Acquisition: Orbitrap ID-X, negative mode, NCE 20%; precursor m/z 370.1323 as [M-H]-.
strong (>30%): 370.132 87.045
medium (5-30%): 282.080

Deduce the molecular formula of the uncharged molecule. C17H25NO6S. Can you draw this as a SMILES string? COCc1cccc(S(=O)(=O)N2CCC(O)(C(C)(C)C(=O)O)CC2)c1.
